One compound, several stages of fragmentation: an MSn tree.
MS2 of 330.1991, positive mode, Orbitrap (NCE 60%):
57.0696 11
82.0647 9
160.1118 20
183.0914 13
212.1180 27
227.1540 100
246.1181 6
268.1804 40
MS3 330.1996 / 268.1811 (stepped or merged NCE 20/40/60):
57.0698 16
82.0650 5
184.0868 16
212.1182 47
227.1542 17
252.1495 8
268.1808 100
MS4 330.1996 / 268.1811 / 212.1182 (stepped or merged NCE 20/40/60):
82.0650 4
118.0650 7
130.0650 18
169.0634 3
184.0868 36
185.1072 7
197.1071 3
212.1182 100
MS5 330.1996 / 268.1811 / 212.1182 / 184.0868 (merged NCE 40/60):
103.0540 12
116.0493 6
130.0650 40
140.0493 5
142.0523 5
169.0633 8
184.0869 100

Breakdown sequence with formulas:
C19H28N3S+, minus C2H6S gives C17H22N3+, minus C4H8 gives C13H14N3+, minus C2H4 gives C11H10N3+
1. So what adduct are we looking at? [M+H]+
2. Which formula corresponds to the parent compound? C19H27N3S
3. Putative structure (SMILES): CCSC1=NC2(CCNCC2)N=C1c1ccc(C(C)(C)C)cc1
